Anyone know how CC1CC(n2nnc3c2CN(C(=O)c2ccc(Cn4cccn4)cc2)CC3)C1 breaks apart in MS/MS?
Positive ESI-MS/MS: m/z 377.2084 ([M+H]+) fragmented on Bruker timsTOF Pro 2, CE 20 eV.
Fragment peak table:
377.209:100, 241.109:30, 309.146:29, 185.072:10, 309.171:10, 213.103:5, 281.173:3, 119.050:2
Ion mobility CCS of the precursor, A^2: 195.1
